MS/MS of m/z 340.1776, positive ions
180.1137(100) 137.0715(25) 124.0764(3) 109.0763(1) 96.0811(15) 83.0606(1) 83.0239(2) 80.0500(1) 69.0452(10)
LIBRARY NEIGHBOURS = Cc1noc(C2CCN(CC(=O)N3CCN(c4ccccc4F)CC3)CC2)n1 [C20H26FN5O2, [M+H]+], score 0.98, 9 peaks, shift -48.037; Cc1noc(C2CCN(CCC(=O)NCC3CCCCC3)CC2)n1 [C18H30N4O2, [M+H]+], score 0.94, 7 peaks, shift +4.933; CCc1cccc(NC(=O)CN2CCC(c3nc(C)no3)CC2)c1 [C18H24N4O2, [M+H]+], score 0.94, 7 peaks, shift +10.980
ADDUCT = [M+H]+
FORMULA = C18H21N5O2
SMILES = Cc1noc(C2CCN(CCC(=O)Nc3ccccc3C#N)CC2)n1
INSTRUMENT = Bruker timsTOF Pro 2
COLLISION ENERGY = 40 eV
CCS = 184.1
